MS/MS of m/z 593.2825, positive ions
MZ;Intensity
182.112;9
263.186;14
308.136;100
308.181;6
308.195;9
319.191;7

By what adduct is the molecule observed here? [2M+Na]+. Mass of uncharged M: 285.1477. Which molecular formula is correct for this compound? C16H19N3O2. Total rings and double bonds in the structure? 9. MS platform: Bruker timsTOF Pro 2. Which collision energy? 20 eV. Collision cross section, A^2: 242.1.
